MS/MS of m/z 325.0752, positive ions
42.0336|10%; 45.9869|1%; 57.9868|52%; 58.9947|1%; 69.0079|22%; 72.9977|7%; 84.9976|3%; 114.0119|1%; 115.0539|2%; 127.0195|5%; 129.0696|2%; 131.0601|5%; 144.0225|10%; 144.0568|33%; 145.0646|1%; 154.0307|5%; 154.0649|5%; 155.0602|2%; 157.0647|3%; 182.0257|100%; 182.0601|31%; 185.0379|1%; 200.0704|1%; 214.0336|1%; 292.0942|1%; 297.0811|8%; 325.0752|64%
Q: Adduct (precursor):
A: [M+H]+
Q: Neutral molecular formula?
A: C16H12N4O2S
Q: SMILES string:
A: Cc1nnc2sc(COc3ccc4ccccc4c3)nn2c1=O
Q: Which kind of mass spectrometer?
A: Orbitrap ID-X
Q: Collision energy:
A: merged NCE 20/30/60
